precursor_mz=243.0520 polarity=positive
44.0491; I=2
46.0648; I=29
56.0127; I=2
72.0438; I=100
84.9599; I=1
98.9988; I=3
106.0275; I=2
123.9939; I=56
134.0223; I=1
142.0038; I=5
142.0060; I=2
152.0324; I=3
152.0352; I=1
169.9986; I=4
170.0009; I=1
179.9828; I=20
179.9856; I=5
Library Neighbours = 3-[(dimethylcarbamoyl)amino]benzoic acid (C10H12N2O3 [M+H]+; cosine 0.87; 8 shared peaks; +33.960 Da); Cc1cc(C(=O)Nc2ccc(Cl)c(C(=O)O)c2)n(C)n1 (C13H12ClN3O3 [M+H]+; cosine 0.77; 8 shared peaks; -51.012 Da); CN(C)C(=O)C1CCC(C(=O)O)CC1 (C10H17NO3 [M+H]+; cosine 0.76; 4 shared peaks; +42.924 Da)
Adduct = [M+H]+
Neutral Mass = 242.0458
Formula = C10H11ClN2O3
Rdbe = 6
Smiles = CN(C)C(=O)Nc1ccc(Cl)c(C(=O)O)c1
Instrument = Orbitrap ID-X
Collision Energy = NCE 60
